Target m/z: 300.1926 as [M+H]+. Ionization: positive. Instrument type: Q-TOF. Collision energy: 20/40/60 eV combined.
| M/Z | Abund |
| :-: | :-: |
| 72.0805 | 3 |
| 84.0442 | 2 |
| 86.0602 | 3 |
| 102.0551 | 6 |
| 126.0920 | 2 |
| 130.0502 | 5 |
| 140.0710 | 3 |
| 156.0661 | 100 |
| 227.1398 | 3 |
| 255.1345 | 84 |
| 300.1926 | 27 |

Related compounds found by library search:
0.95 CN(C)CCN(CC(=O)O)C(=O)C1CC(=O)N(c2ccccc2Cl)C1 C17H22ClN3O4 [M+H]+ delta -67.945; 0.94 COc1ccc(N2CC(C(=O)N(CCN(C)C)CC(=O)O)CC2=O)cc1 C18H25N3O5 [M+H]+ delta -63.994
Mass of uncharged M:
299.1845
Formula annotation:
C14H25N3O4
What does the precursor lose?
C2H7N (dimethylamine or ethylamine) to 255.1345
Identify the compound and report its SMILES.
CC(C)N1CC(C(=O)N(CCN(C)C)CC(=O)O)CC1=O
